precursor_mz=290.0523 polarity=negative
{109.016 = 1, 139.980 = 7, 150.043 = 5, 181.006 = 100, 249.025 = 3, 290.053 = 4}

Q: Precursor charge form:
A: [M-H]-
Q: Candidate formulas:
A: C12H10FN5OS (+1.9 ppm), C7H10F5N5S (+6.4 ppm), C9H14N3O6P (-8.4 ppm); 46 CHNOPSFCl formulas within 10 ppm
Q: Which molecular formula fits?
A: C12H10FN5OS
Q: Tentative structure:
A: Cc1nn2c(SCc3cccc(F)c3)nnc2nc1O
Q: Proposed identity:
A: 3-{[(3-fluorophenyl)methyl]sulfanyl}-6-methyl-[1,2,4]triazolo[4,3-b][1,2,4]triazin-7-ol
Q: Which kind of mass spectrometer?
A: Bruker timsTOF Pro 2
Q: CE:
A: 20 eV
Q: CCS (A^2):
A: 164.2
